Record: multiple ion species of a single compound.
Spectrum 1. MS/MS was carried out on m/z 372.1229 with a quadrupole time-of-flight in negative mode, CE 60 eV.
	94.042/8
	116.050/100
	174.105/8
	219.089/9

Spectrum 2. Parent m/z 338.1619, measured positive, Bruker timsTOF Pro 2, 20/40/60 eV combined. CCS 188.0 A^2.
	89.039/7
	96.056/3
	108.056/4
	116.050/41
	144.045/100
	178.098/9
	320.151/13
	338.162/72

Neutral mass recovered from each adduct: 337.1535 from 372.1229 as [M+Cl]-; 337.1546 from 338.1619 as [M+H]+.
Q: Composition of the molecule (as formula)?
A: C18H19N5O2
Q: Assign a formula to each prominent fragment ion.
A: from the [M+Cl]- precursor, 219.089 C10H11N4O2-, 116.050 C8H6N-, 94.042 C4H4N3-
Q: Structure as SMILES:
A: O=C(NC1CCOCC1Nc1ccncn1)c1cc2ccccn2c1
